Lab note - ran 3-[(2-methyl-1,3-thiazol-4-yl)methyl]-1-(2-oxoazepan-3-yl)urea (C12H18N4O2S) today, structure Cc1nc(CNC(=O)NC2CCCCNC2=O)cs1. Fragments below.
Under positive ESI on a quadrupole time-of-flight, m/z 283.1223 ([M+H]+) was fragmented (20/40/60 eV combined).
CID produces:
+++ [above 30% of base peak]: [84.082	112.023	129.103]
++ [5-30%]: [70.996	129.049	155.028	155.082	265.113]
Collision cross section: 163.1
